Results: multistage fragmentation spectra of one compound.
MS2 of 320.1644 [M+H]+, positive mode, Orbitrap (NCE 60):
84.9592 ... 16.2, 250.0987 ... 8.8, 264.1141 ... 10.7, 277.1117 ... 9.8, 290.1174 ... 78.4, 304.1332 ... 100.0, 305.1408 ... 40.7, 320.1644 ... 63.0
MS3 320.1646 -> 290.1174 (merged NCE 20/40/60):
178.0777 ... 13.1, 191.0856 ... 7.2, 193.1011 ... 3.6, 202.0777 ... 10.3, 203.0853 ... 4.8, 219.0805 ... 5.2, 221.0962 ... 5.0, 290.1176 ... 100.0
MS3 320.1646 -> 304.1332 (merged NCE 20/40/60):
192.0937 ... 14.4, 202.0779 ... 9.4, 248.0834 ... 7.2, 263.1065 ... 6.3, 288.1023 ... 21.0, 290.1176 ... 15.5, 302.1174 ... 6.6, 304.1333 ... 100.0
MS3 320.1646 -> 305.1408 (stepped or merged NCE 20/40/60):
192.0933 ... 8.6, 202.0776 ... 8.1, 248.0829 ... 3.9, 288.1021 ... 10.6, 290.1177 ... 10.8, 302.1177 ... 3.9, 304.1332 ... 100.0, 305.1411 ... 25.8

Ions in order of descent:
C21H22NO2+ -(C2H6)-> C19H16NO2+
C21H22NO2+ -(CH4)-> C20H18NO2+
C21H22NO2+ -(CH3)-> C20H19NO2+
{"formula": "C21H21NO2", "smiles": "Cc1nc2c(o1)c1c3c(ccc1c1occ(C)c21)C(C)(C)CCC3", "name": "Neosalvianen"}
